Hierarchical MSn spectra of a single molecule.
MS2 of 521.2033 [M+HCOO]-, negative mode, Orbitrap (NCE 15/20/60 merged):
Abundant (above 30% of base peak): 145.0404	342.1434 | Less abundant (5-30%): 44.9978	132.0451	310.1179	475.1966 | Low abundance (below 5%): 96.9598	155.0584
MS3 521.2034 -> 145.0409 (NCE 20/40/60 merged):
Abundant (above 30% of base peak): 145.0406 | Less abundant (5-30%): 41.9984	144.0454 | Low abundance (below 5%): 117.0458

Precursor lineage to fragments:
C27H29N4O7- -(C19H24N2O6)-> C8H5N2O-
formula	C26H28N4O5
smiles	COC(=O)C(CC1(O)c2ccccc2N2C(=O)C(CC(C)C)NC21)n1cnc2ccccc2c1=O
